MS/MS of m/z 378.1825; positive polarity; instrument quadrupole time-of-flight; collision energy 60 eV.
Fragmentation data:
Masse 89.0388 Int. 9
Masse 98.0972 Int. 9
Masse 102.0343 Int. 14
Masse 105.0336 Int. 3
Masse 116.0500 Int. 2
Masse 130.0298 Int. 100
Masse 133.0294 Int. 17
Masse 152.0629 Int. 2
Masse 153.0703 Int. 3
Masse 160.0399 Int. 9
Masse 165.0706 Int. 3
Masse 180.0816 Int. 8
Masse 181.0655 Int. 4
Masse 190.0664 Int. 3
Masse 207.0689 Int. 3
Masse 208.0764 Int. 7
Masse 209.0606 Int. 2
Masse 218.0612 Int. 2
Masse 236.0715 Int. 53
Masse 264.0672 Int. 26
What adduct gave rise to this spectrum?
[M+H]+
Exact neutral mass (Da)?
377.1739
The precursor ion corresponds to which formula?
C22H24N3O3+
What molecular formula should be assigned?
C22H23N3O3
Please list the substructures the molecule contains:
amide; imide; tertiary amine; benzene ring; piperidine
Structure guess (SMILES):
CN1CCC(NC(=O)c2ccc(CN3C(=O)c4ccccc4C3=O)cc2)CC1
